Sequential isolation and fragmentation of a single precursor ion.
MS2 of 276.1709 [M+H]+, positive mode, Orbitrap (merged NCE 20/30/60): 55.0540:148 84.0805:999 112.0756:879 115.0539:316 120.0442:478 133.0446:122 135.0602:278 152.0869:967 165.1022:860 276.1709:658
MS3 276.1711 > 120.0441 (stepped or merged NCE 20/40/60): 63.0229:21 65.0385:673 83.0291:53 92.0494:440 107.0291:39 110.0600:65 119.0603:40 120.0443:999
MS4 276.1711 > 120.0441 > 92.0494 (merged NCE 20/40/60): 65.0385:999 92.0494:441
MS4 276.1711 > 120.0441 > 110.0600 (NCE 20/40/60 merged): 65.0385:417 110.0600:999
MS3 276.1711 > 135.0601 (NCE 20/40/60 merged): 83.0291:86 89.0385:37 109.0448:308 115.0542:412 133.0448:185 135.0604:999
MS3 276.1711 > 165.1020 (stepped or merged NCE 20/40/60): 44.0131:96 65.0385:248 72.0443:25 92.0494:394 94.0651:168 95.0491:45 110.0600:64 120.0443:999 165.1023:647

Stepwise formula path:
C15H22N3O2+ -(C8H16N2O)-> C7H6NO+ -(CO)-> C6H6N+
C15H22N3O2+ -(C6H9NO)-> C9H13N2O+
{"formula": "C15H21N3O2", "smiles": "CCNC(=O)c1ccc(NC(=O)C2(C)CCNC2)cc1"}
